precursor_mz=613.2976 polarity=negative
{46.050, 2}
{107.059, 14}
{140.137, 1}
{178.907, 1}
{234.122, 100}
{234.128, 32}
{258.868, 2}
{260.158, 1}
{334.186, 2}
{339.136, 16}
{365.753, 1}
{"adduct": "[2M-H]-", "formula": "C15H21N3O4", "rdbe": "7", "instrument": "Bruker timsTOF Pro 2", "collision_energy": "60 eV", "ccs": "238.3"}
